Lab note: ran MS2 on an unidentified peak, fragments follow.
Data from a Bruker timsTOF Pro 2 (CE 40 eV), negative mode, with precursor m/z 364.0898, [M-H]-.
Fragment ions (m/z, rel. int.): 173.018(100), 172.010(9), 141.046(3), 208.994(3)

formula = C17H20ClN3O2S
smiles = O=C(Nc1cccnc1-c1ccc(Cl)s1)NC1CCC(CO)CC1
